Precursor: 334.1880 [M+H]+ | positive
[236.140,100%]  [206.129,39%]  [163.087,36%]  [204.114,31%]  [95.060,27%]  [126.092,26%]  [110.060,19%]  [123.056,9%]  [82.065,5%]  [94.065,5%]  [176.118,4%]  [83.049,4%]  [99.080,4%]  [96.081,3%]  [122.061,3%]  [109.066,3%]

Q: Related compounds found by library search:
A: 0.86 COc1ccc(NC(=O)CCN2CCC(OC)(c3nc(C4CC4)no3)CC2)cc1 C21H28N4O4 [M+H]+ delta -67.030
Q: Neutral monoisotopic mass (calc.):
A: 333.1801
Q: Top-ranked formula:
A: C16H23N5O3
Q: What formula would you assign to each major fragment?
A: 236.140 C12H18N3O2+, 206.129 C11H16N3O+, 204.114 C11H14N3O+, 163.087 C9H11N2O+, 126.092 C7H12NO+, 123.056 C6H7N2O+, 110.060 C6H8NO+, 95.060 C5H7N2+
Q: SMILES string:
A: CCc1noc(CN2CCC(OC)(c3nc(C4CC4)no3)CC2)n1
Q: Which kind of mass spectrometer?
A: Bruker timsTOF Pro 2
Q: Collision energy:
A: 40 eV
Q: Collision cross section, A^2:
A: 186.2
